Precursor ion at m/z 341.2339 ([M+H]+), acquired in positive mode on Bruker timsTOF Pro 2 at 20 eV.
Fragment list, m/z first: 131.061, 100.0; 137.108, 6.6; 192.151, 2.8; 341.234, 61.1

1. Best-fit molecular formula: C20H28N4O
2. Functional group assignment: amide, tertiary amine, pyridine, piperidine, pyrazole
3. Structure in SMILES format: CC1CCN(C(=O)C2CCN(Cc3cnn4ccccc34)CC2)CC1
